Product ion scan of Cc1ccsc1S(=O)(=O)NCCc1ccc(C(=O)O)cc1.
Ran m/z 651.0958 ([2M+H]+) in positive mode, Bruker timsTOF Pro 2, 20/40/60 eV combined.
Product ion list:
105.0700 : 3.4, 119.0494 : 14.8, 131.0508 : 18.2, 148.0768 : 24.1, 149.0610 : 11.7, 160.9725 : 13.0, 308.0421 : 100.0, 326.0517 : 71.7
CCS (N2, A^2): 232.4
